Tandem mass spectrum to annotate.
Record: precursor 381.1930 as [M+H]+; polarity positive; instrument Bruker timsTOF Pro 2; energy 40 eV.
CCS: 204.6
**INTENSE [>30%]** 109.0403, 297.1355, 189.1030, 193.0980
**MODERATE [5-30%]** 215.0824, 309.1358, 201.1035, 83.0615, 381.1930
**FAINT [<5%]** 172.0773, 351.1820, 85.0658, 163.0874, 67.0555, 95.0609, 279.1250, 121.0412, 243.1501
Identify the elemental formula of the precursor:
C21H25N4O3+
MS2 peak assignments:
297.1355 C16H17N4O2+; 189.1030 C11H13N2O+; 109.0403 C5H5N2O+
What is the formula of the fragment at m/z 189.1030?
C11H13N2O+
Which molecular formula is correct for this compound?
C21H24N4O3
What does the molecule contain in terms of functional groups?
amide, benzene ring, pyrazole
Please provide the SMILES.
Cc1coc(-c2ccc(C)c(NC(=O)c3cnn(C4CCOCC4)c3C)c2)n1
What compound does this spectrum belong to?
5-methyl-N-[2-methyl-5-(4-methyl-1,3-oxazol-2-yl)phenyl]-1-(oxan-4-yl)-1H-pyrazole-4-carboxamide
